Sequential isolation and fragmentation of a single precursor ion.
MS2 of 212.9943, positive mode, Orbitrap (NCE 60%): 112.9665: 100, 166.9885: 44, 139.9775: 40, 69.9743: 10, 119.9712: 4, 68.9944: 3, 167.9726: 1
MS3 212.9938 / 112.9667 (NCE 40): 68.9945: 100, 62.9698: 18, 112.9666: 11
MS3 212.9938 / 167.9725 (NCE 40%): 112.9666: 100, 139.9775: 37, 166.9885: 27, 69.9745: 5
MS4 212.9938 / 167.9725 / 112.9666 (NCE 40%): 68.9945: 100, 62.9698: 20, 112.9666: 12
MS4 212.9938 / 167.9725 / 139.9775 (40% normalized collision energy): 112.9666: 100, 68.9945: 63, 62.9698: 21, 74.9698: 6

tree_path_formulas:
C5H4F3N2O2S+, minus CH3NO gives C4HF3NOS+, minus C2HNO gives C2F3S+
C5H4F3N2O2S+, minus CH3NO gives C4HF3NOS+, minus CO gives C3HF3NS+
- Adduct: [M+H]+
- Formula: C5H3F3N2O2S
- Report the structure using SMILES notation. Nc1nc(C(=O)O)c(C(F)(F)F)s1
